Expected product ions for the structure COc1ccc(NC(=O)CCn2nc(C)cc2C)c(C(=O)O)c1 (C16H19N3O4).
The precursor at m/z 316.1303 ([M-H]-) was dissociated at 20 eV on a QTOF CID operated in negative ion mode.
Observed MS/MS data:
above 30% of base peak: [316.131 [C16H18N3O4-] / 272.141 [C15H18N3O2-] / 257.117 / 176.072 [C10H10NO2-] / 166.051 [C8H8NO3-]]
5-30%: [220.062 [C11H10NO4-] / 161.048 [C9H7NO2-] / 95.062 [C5H7N2-]]
Ion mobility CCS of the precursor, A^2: 180.7
